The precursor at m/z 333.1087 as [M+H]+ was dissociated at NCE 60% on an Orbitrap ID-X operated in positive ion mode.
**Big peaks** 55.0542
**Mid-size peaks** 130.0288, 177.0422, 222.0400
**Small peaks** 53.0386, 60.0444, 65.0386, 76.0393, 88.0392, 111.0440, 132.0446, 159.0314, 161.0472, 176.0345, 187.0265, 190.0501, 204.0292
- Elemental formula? C16H16N2O6
- Detected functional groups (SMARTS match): carboxylic acid, amide, phenol, benzene ring, pyridine
- Report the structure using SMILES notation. O=C(O)CNC(=O)c1c(O)c2ccccc2n(OCC2CC2)c1=O
- Can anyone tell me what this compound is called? Desidustat
